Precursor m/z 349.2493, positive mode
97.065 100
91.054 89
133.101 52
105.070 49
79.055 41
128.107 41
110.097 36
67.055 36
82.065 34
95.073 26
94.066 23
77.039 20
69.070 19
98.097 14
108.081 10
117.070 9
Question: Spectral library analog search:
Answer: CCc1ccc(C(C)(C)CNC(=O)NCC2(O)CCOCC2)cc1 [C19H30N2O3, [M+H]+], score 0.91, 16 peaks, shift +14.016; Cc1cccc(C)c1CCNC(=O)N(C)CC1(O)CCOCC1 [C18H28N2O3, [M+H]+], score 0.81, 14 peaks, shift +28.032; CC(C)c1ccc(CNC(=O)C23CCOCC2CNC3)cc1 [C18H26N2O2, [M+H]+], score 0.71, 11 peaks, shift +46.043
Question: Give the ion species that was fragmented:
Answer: [M+H]+
Question: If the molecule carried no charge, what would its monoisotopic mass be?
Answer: 348.2413
Question: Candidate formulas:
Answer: C20H32N2O3 (+2.1 ppm), C13H29FN8O2 (+6.5 ppm), C20H35ClF2 (+7.1 ppm); 17 CHNOPSFCl formulas within 10 ppm
Question: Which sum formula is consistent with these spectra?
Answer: C20H32N2O3
Question: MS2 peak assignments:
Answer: 133.101 C10H13+, 128.107 C7H14NO+, 110.097 C7H12N+, 105.070 C8H9+, 97.065 C6H9O+, 91.054 C7H7+, 79.055 C6H7+, 67.055 C5H7+
Question: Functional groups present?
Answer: alcohol, urea, benzene ring
Question: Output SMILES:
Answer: CC(Cc1ccc(C(C)C)cc1)NC(=O)N(C)CC1(O)CCOCC1
Question: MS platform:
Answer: Bruker timsTOF Pro 2
Question: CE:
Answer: 60 eV
Question: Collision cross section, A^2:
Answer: 185.2
